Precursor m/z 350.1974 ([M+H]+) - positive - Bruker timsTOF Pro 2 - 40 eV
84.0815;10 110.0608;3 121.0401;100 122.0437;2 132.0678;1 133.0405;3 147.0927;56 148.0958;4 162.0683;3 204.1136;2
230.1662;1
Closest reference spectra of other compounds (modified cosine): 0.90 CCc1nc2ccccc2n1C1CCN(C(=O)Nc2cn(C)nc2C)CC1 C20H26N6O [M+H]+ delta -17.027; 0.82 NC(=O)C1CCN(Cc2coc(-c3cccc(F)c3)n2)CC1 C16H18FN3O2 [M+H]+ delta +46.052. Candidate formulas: C16H28FNO6 (+0.2 ppm), C20H23N5O (-0.4 ppm), C19H27NO5 (+3.4 ppm), C12H27F4N5S (-6.3 ppm); 27 CHNOPSFCl formulas within 10 ppm. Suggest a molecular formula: C20H23N5O. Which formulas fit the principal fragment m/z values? 147.0927 C9H11N2+, 121.0401 C6H5N2O+, 84.0815 C5H10N+. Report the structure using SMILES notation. CCc1nc2ccccc2n1C1CCN(C(=O)Nc2ccncc2)CC1.
